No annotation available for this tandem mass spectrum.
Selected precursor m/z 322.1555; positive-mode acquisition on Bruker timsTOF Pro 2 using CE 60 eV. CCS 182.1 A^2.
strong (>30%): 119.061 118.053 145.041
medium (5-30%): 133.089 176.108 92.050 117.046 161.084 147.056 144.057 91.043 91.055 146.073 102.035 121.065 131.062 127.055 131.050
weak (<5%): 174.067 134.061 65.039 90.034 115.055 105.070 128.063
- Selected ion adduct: [M+H]+
- From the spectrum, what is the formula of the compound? C19H19N3O2
- Any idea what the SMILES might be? COc1ccc(C2CCCN2C(=O)c2c[nH]c3ncccc23)cc1
